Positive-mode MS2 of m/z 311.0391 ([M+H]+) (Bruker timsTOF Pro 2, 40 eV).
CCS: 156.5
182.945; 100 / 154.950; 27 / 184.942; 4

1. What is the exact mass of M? 310.0317
2. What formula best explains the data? C13H15BrN2O2
3. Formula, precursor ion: C13H16BrN2O2+
4. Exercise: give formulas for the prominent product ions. 182.945 C7H4BrO+; 154.950 C6H4Br+
5. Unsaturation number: 7
6. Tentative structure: c1cccc(C(=O)N2CCC(C(N)=O)CC2)c1Br
